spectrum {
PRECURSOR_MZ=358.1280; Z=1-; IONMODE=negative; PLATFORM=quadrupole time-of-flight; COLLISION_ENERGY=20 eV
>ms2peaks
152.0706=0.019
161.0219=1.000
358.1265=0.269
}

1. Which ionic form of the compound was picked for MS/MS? [M-H]-
2. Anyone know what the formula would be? C17H20F3NO4
3. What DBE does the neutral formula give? 7
4. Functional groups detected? ester; amide; methoxy; benzene ring; trifluoromethyl
5. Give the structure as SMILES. COC(=O)C1(NC(=O)COc2ccccc2C(F)(F)F)CCCCC1
